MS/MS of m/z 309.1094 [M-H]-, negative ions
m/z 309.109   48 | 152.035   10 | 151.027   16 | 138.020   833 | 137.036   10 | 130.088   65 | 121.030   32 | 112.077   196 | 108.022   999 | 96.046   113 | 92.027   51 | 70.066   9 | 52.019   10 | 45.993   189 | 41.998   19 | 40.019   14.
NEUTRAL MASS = 310.1165
FORMULA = C14H18N2O6
SMILES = O=[N+]([O-])c1ccc(OCC(=O)NC(C)(C)CCC(=O)O)cc1
INSTRUMENT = Orbitrap ID-X, MSn scans merged into one pseudo-MS2
COLLISION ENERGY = stepped or merged NCE 20/30/40/60
